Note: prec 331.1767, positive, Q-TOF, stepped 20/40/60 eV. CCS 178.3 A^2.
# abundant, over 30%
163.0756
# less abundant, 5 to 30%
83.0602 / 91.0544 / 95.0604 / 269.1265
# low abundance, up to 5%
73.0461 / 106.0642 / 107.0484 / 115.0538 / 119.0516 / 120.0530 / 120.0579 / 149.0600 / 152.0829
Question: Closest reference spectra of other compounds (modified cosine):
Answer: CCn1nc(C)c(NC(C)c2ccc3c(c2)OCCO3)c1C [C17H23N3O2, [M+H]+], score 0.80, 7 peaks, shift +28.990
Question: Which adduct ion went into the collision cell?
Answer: [M+H]+
Question: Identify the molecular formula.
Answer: C17H22N4O3
Question: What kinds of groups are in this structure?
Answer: urea; benzene ring; pyrazole
Question: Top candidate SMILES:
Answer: CC(NC(=O)N(C)Cc1cnn(C)c1)c1ccc2c(c1)OCCO2
